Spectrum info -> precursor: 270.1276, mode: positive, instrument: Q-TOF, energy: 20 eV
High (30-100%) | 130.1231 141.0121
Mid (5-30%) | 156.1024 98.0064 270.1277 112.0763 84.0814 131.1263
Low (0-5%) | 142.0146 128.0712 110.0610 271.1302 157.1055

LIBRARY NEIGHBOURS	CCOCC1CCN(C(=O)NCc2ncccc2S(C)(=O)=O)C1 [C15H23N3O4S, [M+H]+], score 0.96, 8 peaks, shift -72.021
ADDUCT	[M+H]+
CANDIDATE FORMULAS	C20H15N (-0.5 ppm), C12H19N3O2S (+2.0 ppm), C11H24ClNO2S (-4.8 ppm), C9H18ClF2N5 (-5.8 ppm), C9H17F2N3O4 (+6.0 ppm); 18 CHNOPSFCl formulas within 10 ppm
FORMULA	C12H19N3O2S
FRAGMENTS	156.1024 C8H14NO2+; 141.0121 C5H5N2OS+; 130.1231 C7H16NO+; 128.0712 C6H10NO2+; 112.0763 C6H10NO+; 98.0064 C4H4NS+; 84.0814 C5H10N+
RDBE	5
SMILES	CCOCC1CCN(C(=O)NCc2nccs2)C1
